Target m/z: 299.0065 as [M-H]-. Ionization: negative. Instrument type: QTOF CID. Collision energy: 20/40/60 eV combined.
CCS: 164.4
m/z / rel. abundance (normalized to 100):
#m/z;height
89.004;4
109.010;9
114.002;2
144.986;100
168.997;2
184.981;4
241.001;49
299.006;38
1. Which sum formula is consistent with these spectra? C12H10ClFN2O2S
2. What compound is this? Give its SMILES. Cc1ncsc1NC(=O)COc1ccc(F)c(Cl)c1
3. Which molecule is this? 2-(3-chloro-4-fluorophenoxy)-N-(4-methyl-1,3-thiazol-5-yl)acetamide
